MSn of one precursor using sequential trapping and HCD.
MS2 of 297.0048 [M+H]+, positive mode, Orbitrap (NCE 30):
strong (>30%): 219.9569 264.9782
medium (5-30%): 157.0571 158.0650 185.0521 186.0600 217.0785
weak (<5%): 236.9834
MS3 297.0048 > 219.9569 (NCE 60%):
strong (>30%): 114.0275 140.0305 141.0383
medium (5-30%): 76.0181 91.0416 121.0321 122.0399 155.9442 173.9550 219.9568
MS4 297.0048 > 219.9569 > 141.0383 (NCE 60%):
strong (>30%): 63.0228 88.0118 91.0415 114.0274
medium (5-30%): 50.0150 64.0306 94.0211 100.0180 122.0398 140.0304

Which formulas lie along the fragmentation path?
C9H12BrF2N2O2+ -(C2H7NO2)-> C7H5BrF2N+ -(Br)-> C7H5F2N+
1. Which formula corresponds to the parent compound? C9H11BrF2N2O2
2. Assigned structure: c1(C(=O)OC)cc(Br)cn1CC(F)(F)CN
